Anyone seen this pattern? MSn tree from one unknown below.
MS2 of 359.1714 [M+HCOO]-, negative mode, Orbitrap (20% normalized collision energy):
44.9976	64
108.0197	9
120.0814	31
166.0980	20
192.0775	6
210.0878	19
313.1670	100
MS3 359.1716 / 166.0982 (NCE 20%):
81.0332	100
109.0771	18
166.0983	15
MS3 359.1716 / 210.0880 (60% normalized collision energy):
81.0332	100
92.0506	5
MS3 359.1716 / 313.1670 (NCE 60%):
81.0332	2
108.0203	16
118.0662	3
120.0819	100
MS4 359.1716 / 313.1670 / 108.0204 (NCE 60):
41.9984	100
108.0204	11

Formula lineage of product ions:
C18H23N4O4-, minus C10H11NO3 gives C8H12N3O-
C18H23N4O4-, minus CH2O2 gives C17H21N4O2-, minus C13H19NO gives C4H2N3O-
FORMULA: C17H22N4O2
SMILES: N(C(=O)Nc1cnn(C2CCOCC2)c1)c1ccc(C)c(C)c1
